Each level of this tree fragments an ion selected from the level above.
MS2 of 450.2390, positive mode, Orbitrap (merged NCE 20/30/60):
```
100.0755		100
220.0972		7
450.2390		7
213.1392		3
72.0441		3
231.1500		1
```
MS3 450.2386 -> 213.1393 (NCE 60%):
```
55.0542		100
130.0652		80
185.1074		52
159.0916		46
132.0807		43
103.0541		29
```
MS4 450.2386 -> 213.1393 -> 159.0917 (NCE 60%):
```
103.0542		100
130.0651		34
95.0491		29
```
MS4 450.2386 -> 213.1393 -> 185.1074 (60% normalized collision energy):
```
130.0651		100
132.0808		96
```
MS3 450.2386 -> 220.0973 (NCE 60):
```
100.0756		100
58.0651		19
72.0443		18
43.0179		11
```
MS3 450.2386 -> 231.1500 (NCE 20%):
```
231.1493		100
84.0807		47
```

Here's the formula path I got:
C26H32N3O4+ -(C12H15NO4)-> C14H17N2+ -(C4H6)-> C10H11N2+
C26H32N3O4+ -(C12H15NO4)-> C14H17N2+ -(C2H4)-> C12H13N2+
C26H32N3O4+ -(C14H18N2O)-> C12H14NO3+
C26H32N3O4+ -(C12H13NO3)-> C14H19N2O+
What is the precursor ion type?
[M+H]+
Based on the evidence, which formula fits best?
C26H31N3O4
Tentative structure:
CC(=O)NCCCOc1ccc(C(=O)N2CCC(N3C(=O)CCc4ccccc43)CC2)cc1
